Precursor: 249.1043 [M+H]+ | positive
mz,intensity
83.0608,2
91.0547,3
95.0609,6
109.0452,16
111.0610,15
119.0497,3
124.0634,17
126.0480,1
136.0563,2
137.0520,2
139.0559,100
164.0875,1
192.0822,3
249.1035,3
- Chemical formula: C13H13FN2O2
- Substructure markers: 109.0452 = fluorobenzyl
- Translate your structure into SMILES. Cc1ccc(OCc2nc(C3CC3)no2)cc1F
- MS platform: Bruker timsTOF Pro 2
- Energy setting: 20 eV
